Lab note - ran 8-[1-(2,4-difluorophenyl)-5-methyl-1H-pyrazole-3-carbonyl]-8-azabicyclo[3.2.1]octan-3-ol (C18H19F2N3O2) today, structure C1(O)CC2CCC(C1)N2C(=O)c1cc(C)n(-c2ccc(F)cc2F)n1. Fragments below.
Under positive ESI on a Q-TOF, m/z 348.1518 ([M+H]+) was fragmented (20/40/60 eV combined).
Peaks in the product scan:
221.0531:100.0 (C11H7F2N2O+)
348.1528:82.7 (C18H20F2N3O2+)
178.0344:24.8 (C9H4F2N2+)
152.0315:6.6
166.0469:3.2
173.0521:2.6
Ion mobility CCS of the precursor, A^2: 181.8
